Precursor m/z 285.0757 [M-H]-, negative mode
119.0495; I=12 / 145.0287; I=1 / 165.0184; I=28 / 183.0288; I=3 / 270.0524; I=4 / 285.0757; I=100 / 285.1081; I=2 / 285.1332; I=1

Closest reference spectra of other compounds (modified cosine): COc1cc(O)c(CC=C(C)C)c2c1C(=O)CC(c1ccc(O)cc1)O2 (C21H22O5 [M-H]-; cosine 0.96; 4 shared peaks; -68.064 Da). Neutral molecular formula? C16H14O5. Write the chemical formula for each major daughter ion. 270.0524 C15H10O5-; 165.0184 C8H5O4-; 119.0495 C8H7O-. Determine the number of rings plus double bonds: 10. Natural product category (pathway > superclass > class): Shikimates and Phenylpropanoids / Flavonoids. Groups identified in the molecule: ketone; phenol; methoxy; benzene ring. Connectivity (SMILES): COc1cc(O)cc(O)c1C(=O)C=Cc1ccc(O)cc1. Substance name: Helichrysetin. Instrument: Orbitrap ID-X. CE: NCE 20%.
